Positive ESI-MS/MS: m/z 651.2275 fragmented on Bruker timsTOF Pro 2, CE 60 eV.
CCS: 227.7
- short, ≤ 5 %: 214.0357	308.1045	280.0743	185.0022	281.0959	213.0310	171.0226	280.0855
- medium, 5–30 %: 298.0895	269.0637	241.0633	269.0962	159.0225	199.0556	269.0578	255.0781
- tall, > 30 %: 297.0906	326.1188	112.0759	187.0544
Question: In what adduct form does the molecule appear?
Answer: [2M+H]+
Question: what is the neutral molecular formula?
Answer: C14H19N3O4S
Question: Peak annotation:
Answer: 297.0906 C13H17N2O4S+; 241.0633 C10H13N2O3S+; 185.0022 C6H5N2O3S+; 159.0225 C5H7N2O2S+; 112.0759 C6H10NO+
Question: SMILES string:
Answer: CCOC(=O)c1sc(NC(=O)C2(C)CCC(=O)NC2)nc1C
Question: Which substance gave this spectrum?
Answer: ethyl 4-methyl-2-(3-methyl-6-oxopiperidine-3-amido)-1,3-thiazole-5-carboxylate
